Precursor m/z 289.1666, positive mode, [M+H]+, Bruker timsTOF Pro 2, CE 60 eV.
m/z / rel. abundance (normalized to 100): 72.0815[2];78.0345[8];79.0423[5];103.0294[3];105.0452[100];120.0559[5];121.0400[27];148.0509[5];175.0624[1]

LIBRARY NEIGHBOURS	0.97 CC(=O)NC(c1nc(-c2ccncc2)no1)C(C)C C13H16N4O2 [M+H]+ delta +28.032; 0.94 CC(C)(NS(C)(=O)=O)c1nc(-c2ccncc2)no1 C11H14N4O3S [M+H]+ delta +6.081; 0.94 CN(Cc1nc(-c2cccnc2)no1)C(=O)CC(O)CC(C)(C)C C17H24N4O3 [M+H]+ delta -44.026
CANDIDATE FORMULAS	C10H23F3N4S (-0.8 ppm), C15H20N4O2 (+2.4 ppm), C14H24O6 (+7.1 ppm), C8H17FN10O (+7.8 ppm); 15 CHNOPSFCl formulas within 10 ppm
FORMULA	C15H20N4O2
FRAGMENTS	148.0509 C7H6N3O+; 121.0400 C6H5N2O+; 105.0452 C6H5N2+; 79.0423 C5H5N+; 78.0345 C5H4N+
SMILES	CC(C)C(=O)NC(c1nc(-c2ccncc2)no1)C(C)C
